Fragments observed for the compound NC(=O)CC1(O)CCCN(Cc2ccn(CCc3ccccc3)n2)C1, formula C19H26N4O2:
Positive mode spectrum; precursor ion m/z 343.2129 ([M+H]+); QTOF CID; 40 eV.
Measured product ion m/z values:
79.054 3
81.045 10
91.054 3
103.055 2
105.070 100
117.070 6
158.097 2
170.084 3
185.108 96
280.180 3
Collision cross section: 180.8
